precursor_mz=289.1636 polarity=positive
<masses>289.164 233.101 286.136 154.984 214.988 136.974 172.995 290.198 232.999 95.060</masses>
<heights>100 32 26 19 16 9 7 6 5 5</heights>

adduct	[M+Na]+
neutral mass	266.1743
formula	C13H22N4O2
fragments	233.101 C9H14N4NaO2+; 95.060 C5H7N2+
smiles	C1CCCC(CNC(=O)c2cn(C(C)(C)C)nn2)O1
instrument	Orbitrap ID-X
collision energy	NCE 20
